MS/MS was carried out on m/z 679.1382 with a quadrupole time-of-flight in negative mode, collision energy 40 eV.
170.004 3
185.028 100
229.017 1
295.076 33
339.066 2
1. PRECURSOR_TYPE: [2M-H]-
2. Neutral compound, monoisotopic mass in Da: 340.0729
3. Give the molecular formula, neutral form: C14H16N2O6S
4. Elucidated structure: CCc1oncc1NS(=O)(=O)c1ccc(OC)c(CC(=O)O)c1
